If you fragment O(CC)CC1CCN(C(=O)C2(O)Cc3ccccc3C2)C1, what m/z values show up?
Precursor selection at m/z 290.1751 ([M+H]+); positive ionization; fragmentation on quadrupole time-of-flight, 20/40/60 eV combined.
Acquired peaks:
290.1754 38
156.1026 100
143.0498 18
130.1231 25
128.0710 15
115.0545 15
112.0761 30
84.0809 24
CCS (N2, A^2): 166.2
